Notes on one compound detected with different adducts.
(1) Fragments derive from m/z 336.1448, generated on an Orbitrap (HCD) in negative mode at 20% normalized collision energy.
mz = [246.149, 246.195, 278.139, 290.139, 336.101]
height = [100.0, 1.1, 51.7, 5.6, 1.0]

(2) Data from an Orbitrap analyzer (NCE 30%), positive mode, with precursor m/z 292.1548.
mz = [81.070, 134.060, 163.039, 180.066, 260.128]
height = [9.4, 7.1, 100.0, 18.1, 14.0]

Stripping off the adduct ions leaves 291.1466 from 336.1448 as [M+HCOO]-; 291.1475 from 292.1548 as [M+H]+.
- What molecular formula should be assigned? C16H21NO4
- Main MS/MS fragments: from the [M+H]+ precursor, 260.128 C15H18NO3+, 180.066 C9H10NO3+, 163.039 C9H7O3+, 134.060 C8H8NO+, 81.070 C6H9+
- Structure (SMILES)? COC1CCCCC1NC(=O)c1cccc(CC(=O)O)c1
